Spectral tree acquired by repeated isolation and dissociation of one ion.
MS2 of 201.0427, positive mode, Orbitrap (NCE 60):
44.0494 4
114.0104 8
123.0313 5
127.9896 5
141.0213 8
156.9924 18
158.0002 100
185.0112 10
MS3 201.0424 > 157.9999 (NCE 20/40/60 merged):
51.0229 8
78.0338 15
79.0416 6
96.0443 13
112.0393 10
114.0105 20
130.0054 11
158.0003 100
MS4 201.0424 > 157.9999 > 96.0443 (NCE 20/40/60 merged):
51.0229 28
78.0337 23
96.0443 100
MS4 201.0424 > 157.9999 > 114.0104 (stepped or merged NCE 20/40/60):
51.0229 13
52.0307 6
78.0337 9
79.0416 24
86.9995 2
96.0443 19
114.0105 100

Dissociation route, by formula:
C8H10ClN2O2+ -(C2H5N)-> C6H5ClNO2+ -(CO2)-> C5H5ClN+
Precursor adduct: [M+H]+. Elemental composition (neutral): C8H9ClN2O2. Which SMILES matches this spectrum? n1cc(C(=O)O)cc(Cl)c1N(C)C.
